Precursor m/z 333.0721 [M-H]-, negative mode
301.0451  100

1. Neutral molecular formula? C16H15FN2O3S
2. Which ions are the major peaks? 301.0451 C15H10FN2O2S-
3. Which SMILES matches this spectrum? COC(=O)C1(NC(=O)Cc2nc(-c3ccc(F)cc3)cs2)CC1
4. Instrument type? Bruker timsTOF Pro 2
5. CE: 20 eV
6. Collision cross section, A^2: 178.8
